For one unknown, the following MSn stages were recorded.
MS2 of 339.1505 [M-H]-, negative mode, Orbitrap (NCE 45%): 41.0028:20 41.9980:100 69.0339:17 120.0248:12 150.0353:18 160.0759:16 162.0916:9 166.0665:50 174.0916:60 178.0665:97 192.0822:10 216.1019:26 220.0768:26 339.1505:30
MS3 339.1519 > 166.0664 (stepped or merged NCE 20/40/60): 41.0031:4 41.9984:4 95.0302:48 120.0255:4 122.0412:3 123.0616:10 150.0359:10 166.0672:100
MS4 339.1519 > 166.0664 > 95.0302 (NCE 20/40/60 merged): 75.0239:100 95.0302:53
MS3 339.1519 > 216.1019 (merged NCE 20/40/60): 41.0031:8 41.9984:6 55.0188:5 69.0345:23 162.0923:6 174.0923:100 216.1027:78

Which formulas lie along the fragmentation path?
C20H20FN2O2- -(C8H12FNO2)-> C12H8N-
C20H20FN2O2- -(C7H6FN)-> C13H14NO2-
Which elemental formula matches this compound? C20H21FN2O2
Structure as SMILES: Cc1ccc(CN2CC(C(=O)CNc3ccc(F)cc3)CC2=O)cc1
